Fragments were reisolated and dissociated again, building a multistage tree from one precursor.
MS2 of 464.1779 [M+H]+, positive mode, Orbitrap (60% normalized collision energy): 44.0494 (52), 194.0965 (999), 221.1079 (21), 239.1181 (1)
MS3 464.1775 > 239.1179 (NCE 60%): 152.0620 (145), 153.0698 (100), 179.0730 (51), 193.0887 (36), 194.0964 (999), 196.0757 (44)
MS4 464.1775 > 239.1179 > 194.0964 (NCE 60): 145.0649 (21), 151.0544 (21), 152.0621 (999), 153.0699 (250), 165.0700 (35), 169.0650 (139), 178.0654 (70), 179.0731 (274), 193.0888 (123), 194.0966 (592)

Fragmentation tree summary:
C26H24F2N3O3+ -(C11H9F2NO2)-> C15H15N2O+ -(CH3NO)-> C14H12N+
formula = C26H23F2N3O3
smiles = CC(NC(=O)Cc1cc(F)cc(F)c1)C(=O)NC1C(=O)N(C)c2ccccc2-c2ccccc21
